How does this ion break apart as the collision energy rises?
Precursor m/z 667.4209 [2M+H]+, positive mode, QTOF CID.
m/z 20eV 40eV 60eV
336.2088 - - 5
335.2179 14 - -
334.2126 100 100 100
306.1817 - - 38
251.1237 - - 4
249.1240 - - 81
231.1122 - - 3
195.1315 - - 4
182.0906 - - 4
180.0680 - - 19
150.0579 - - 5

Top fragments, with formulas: 334.2126 C18H28N3O3+; 306.1817 C16H24N3O3+; 249.1240 C13H17N2O3+; 180.0680 C12H8N2+. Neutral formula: C18H27N3O3. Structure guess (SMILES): O=C(c1coc(C2CCOCC2)n1)N1CCC(N2CCCCC2)C1.
